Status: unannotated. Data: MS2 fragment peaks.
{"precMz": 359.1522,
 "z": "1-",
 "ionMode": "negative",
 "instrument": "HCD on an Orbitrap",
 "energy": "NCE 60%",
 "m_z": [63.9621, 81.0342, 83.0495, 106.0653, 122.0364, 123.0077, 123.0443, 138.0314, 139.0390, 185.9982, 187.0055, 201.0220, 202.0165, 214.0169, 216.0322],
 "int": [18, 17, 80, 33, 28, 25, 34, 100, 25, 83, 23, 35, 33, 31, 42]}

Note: [M+Cl]- assumed; M = 359.1522 - 34.9694 = 324.1828 Da.
The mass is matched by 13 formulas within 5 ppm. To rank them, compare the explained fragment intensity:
C20H24N2O2 -3.0 ppm, 71%
C13H21FN8O +1.7 ppm, 54%
C11H26FN6O2P -3.4 ppm, 51%
C10H22F2N8O2 -1.8 ppm, 49%
C13H29N2O5P +4.3 ppm, 37%
Best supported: C20H24N2O2, mass error -3.0 ppm, RDBE 10.
Annotated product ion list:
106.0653 C7H8N-, loss of C13H16ClNO2
83.0495 C5H7O-, loss of C15H17ClN2O
81.0342 C5H5O-, loss of C15H19ClN2O
Candidate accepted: Cc1cccc(NC(=O)CCCCC(=O)Nc2cccc(C)c2)c1, C20H24N2O2.
